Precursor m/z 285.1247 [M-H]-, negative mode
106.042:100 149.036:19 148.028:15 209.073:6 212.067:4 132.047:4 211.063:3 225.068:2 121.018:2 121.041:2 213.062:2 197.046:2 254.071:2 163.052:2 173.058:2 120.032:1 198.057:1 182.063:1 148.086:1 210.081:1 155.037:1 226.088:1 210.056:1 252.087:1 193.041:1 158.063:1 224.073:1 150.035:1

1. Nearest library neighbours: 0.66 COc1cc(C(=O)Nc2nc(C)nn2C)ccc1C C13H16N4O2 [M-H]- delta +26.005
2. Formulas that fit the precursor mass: C16H18N2O3 (+0.8 ppm), C10H24Cl2N4O (-2.6 ppm), C8H22N4O5S (+3.1 ppm), C10H19N6O2P (+4.4 ppm), C14H23O4P (-5.0 ppm); 31 CHNOPSFCl formulas within 10 ppm
3. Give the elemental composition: C16H18N2O3
4. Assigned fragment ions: 149.036 C7H5N2O2-; 148.028 C7H4N2O2-; 106.042 C7H6O-
5. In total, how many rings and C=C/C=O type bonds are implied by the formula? 9
6. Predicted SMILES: COc1cc(C(=O)Nc2cn(C)c(=O)cc2C)ccc1C
7. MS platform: Bruker timsTOF Pro 2
8. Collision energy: 60 eV
9. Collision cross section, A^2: 174.8
